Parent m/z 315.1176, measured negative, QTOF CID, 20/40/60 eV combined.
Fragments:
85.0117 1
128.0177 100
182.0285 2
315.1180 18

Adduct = [M-H]-
Formula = C17H20N2O2S
Smiles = Cc1sc(=O)n(CCC(=O)Nc2ccc3c(c2)CCC3)c1C
